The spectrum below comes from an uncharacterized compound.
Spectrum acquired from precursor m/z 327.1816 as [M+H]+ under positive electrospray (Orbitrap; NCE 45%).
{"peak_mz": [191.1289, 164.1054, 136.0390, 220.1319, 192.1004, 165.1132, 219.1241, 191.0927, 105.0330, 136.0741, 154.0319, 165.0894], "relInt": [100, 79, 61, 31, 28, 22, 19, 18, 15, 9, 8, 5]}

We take [M+H]+, so the intact neutral weighs 327.1816 - 1.0073 = 326.1743 Da.
The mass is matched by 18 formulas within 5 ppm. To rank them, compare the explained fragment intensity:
C18H22N4O2 +0.1 ppm, 98%
C15H23FN4O3 -3.4 ppm, 98%
C13H23ClN8 +2.8 ppm, 94%
C11H19FN10O +4.9 ppm, 83%
Fragment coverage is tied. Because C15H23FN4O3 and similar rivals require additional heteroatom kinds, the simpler C18H22N4O2 is chosen (+0.1 ppm; RDBE 10).
The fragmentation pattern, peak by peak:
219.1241 C11H15N4O+, loss of C7H8O
192.1004 C9H12N4O+, loss of C9H11O
191.1289 C10H15N4+, loss of C8H8O2
165.1132 C8H13N4+, loss of C10H10O2
164.1054 C8H12N4+, loss of C10H11O2
Substructure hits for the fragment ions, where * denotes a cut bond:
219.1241 *C(C)C(=O)Nc1cc(N2CCCC2)ncn1
192.1004 *C(=O)Nc1cc(N2CCCC2)ncn1
165.1132 *Nc1cc(N2CCCC2)ncn1
164.1054 *Nc1cc(N2CCCC2)ncn1
Hence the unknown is Cc1cccc(OC(C)C(=O)Nc2cc(N3CCCC3)ncn2)c1, corresponding to C18H22N4O2.
